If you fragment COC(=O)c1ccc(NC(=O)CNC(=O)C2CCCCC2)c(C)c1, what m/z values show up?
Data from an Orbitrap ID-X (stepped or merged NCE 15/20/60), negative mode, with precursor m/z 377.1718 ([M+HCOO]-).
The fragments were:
- SMALL PEAKS (<5%): 126.0915
- MID-SIZE PEAKS (5-30%): 105.0576 / 166.0862 / 203.0811 / 221.0917
- BIG PEAKS (>30%): 149.0470 / 164.0704 / 331.1648
